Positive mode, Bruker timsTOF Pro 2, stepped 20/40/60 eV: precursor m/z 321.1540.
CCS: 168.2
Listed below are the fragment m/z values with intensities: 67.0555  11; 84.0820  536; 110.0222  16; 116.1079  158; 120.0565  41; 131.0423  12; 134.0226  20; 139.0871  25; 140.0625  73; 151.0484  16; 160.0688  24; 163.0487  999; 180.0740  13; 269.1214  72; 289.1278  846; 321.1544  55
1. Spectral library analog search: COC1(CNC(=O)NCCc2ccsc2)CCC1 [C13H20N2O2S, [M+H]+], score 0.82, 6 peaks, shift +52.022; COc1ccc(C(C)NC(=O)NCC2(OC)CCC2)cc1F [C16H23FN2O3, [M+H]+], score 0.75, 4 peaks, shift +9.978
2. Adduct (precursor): [M+H]+
3. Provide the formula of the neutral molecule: C13H19F3N4O2
4. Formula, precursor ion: C13H20F3N4O2+
5. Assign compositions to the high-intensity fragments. 289.1278 C12H16F3N4O+, 269.1214 C12H15F2N4O+, 163.0487 C6H6F3N2+, 116.1079 C6H14NO+, 84.0820 C5H10N+
6. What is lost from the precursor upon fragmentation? CH4O (methanol) to 289.1278
7. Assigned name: 3-[(1-methoxycyclobutyl)methyl]-1-{[1-methyl-3-(trifluoromethyl)-1H-pyrazol-4-yl]methyl}urea
8. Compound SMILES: COC1(CNC(=O)NCc2cn(C)nc2C(F)(F)F)CCC1
